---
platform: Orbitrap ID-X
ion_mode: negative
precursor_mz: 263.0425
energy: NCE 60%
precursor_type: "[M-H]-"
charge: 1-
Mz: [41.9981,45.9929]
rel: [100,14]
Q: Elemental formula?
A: C10H8N4O5
Q: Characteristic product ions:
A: 41.9981 = cyanate
Q: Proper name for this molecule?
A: Furagin
Q: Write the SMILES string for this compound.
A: o1c(C=CC=NN2CC(=O)NC2=O)ccc1[N+](=O)[O-]
